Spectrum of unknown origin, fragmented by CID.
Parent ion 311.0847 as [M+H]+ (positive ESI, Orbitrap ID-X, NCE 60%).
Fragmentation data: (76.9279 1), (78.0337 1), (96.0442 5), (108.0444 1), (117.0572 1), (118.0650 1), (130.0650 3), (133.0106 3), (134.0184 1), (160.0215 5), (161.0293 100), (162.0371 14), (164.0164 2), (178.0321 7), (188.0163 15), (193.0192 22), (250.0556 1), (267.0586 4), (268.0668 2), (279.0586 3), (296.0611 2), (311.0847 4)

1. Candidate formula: C17H14N2O2S
2. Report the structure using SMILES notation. COc1ccc(NC(=O)c2ccc(-c3ccsc3)nc2)cc1
3. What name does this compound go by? N-(4-METHOXYPHENYL)-6-(THIOPHEN-3-YL)PYRIDINE-3-CARBOXAMIDE
